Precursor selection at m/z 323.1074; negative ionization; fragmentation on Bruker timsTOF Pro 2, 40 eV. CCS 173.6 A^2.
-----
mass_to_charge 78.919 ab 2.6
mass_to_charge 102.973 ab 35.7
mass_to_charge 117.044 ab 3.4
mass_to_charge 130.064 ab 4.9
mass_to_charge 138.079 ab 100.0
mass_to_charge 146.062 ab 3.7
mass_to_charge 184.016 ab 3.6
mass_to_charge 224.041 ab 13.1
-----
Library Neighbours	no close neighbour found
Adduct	[M-H]-
Formula	C15H20N2O4S
Precursor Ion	C15H19N2O4S-
Rdbe	7
Smiles	COc1cccc(CS(=O)(=O)Cc2nnc(C(C)(C)C)o2)c1
